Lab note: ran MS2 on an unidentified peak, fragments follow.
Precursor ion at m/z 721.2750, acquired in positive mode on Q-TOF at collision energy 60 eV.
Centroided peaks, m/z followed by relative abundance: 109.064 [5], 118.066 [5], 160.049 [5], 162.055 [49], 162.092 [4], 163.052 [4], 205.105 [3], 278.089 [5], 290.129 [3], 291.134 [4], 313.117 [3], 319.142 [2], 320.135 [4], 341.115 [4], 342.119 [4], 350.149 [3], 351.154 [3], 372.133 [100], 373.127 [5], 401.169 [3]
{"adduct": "[2M+Na]+", "formula": "C20H19N3O3", "name": "6-methoxy-1-[5-(pyridin-3-yl)-1,2-oxazole-3-carbonyl]-2,3,4,5-tetrahydro-1H-1-benzazepine", "smiles": "c12c(OC)cccc1N(C(=O)c1cc(-c3cccnc3)on1)CCCC2"}
